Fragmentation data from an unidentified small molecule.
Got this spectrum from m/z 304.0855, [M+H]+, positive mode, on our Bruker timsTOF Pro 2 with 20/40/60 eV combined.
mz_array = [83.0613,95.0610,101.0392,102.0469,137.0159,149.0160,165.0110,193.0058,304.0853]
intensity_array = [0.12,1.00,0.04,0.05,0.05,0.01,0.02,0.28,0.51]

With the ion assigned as [M+H]+, the free molecule has mass 304.0855 - 1.0073 = 303.0782.
Candidates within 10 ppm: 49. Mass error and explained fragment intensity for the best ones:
C8H14ClN9S +0.3 ppm, 100%
C15H14ClN3O2 +2.5 ppm, 100%
C13H13N5O2S -2.5 ppm, 100%
C14H14N3O3P +3.1 ppm, 100%
C10H15Cl2N7 +5.4 ppm, 100%
While C15H14ClN3O2 and C10H15Cl2N7 explain an equal share of the peaks, the assignment goes to C15H14ClN3O2 (+2.5 ppm, RDBE 10).
Interpreting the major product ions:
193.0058 C10H6ClO2+, loss of C5H9N3
137.0159 C8H6Cl+, loss of C7H9N3O2
102.0469 C8H6+, loss of C7H9ClN3O2
101.0392 C8H5+, loss of C7H10ClN3O2
95.0610 C5H7N2+, loss of C10H8ClNO2
83.0613 C4H7N2+, loss of C11H8ClNO2
The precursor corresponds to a C15H14ClN3O2 species with structure c12cc(Cl)ccc1oc(C(=O)NCc1cnn(C)c1)c2C.
